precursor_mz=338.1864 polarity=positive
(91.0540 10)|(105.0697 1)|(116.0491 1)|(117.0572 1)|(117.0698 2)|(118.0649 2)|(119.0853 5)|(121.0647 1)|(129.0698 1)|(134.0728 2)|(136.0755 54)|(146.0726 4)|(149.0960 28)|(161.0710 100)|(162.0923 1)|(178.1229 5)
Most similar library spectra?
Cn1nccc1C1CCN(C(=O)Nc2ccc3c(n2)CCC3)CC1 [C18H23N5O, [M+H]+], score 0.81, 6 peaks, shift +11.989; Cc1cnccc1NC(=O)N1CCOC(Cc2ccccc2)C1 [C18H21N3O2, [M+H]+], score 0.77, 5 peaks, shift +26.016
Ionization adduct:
[M+H]+
Mass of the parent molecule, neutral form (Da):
337.1790
Formula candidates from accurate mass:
C11H25FN7O2P (0.0 ppm), C20H23N3O2 (+0.3 ppm), C10H21F2N9O2 (+1.5 ppm), C17H24FN3O3 (-3.1 ppm), C13H20FN9O (+4.9 ppm); 15 CHNOPSFCl formulas within 5 ppm
Which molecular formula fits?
C20H23N3O2
Exercise: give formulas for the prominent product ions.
178.1229 C11H16NO+; 161.0710 C9H9N2O+; 149.0960 C10H13O+; 119.0853 C9H11+; 91.0540 C7H7+
What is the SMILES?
COc1ccc2c(c1)CCN(C(=O)Nc1ccc3c(n1)CCC3)CC2
Instrument:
Orbitrap ID-X
Collision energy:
NCE 60%
